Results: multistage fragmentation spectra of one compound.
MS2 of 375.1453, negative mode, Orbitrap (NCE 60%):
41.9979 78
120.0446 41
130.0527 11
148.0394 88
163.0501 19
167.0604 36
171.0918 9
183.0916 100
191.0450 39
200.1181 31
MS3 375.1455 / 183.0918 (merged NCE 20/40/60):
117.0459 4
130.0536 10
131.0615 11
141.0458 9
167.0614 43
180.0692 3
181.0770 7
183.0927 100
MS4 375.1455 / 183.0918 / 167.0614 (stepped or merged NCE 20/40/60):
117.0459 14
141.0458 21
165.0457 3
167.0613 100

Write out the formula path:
C21H19N4O3-, minus C9H8N2O3 gives C12H11N2-, minus CH4 gives C11H7N2-
Q: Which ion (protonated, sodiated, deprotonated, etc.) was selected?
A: [M-H]-
Q: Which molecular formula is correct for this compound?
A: C21H20N4O3
Q: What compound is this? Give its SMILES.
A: O=C1COc2ccc(C(=O)N3CCCCC3c3nc4ccccc4[nH]3)cc2N1
